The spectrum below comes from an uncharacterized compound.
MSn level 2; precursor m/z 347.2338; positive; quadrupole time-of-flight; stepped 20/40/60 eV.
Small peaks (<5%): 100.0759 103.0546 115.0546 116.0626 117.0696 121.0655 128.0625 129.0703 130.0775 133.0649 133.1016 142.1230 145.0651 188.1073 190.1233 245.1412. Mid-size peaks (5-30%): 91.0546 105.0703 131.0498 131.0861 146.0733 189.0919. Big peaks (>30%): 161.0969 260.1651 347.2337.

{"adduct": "[M+H]+", "formula": "C20H30N2O3", "groups": "amide; methoxy; tertiary amine; benzene ring; morpholine", "smiles": "COc1cc(C2(C(=O)NCC(C)CN3CCOCC3)CC2)ccc1C"}
